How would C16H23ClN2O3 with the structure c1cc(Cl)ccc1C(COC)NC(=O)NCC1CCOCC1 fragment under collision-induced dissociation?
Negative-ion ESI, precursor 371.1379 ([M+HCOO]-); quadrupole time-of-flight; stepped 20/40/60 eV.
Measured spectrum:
111.0001 177 C6H4Cl-
152.0274 305 C8H7ClN-
293.1052 69 C15H18ClN2O2-
325.1330 999 C16H22ClN2O3-
371.1373 47
